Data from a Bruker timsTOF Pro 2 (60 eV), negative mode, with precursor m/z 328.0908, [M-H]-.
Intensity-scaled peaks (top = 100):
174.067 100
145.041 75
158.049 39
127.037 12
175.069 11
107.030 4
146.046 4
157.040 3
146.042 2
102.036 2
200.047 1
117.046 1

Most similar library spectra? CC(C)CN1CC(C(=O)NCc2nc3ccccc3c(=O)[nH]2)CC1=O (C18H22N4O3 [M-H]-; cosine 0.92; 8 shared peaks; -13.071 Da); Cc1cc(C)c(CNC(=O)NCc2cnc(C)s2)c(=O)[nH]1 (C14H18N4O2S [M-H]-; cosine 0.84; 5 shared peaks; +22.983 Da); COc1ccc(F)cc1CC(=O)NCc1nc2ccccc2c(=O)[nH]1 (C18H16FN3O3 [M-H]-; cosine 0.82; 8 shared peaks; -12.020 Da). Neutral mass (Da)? 329.0976. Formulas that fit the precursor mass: C17H13F2N3O2 (+1.5 ppm), C10H16N7O4P (-6.3 ppm), C12H16FN5O3S (+7.0 ppm), C19H20ClNS (-7.4 ppm), C8H16F5N3O5 (-8.9 ppm); 61 CHNOPSFCl formulas within 10 ppm. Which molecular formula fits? C17H13F2N3O2. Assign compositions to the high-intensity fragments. 174.067 C9H8N3O-, 158.049 C9H6N2O-, 145.041 C8H5N2O-, 127.037 C7H5F2-, 107.030 C7H4F-. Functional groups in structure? amide; benzene ring; pyrimidine; aryl fluoride. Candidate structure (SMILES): O=C(Cc1ccc(F)c(F)c1)NCc1nc2ccccc2c(=O)[nH]1.
